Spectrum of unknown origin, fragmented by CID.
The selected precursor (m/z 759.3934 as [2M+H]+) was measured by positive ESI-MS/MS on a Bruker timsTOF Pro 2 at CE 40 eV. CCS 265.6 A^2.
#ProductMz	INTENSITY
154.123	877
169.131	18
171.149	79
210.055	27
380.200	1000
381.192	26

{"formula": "C19H29N3O3S", "smiles": "O=S(N)(=O)c1ccc2c(c1)C(NC1CCCC(C(=O)N(C)C)C1)CCC2"}
